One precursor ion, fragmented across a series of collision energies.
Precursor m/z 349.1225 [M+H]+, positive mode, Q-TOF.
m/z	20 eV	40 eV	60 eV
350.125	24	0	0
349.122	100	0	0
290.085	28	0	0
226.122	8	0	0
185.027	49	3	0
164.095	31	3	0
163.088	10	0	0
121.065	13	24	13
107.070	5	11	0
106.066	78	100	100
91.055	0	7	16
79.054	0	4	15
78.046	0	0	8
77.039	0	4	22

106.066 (C7H8N+) becomes the base peak at high energy, while 349.122 (C17H21N2O4S+) holds that role at low energy.
1. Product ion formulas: 290.085 C15H16NO3S+, 185.027 C8H9O3S+, 164.095 C9H12N2O+, 163.088 C9H11N2O+, 121.065 C8H9O+, 106.066 C7H8N+, 91.055 C7H7+, 79.054 C6H7+
2. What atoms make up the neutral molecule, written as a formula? C17H20N2O4S
3. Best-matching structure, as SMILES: N(C)C(=O)Cc1ccc(NS(=O)(=O)c2ccc(OC)cc2C)cc1
